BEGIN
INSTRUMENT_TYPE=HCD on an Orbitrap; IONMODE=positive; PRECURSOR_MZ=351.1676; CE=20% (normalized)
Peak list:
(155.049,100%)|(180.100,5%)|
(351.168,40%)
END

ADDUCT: [M+H]+
CANDIDATE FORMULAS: C19H21F3N2O (-0.8 ppm), C14H27N2O6P (-1.0 ppm), C16H28ClFN2OS (+2.4 ppm), C12H18F4N8 (+3.6 ppm); 23 CHNOPSFCl formulas within 5 ppm
FORMULA: C19H21F3N2O
FRAGMENTS: 180.100 C8H13F3N+, 155.049 C11H7O+
SMILES: O=C(NCC1CCN(CC(F)(F)F)CC1)c1cccc2ccccc12
